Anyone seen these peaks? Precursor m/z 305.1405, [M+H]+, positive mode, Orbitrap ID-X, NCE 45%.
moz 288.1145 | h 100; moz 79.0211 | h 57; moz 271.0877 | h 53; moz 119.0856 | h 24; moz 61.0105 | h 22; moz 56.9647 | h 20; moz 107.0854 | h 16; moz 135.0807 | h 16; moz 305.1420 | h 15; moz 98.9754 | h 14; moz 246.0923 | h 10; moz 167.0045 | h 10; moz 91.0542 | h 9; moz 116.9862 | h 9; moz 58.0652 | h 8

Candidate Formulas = C15H25FOS2 (+0.5 ppm), C18H16N4O (+2.7 ppm), C8H14F2N10O (+4.0 ppm), C10H20N6O3S (+4.8 ppm); 20 CHNOPSFCl formulas within 5 ppm
Formula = C18H16N4O
Class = Furans / Diphenylfurans
Name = Furamidine
Smiles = c1(C(=N)N)ccc(-c2ccc(-c3ccc(C(=N)N)cc3)o2)cc1
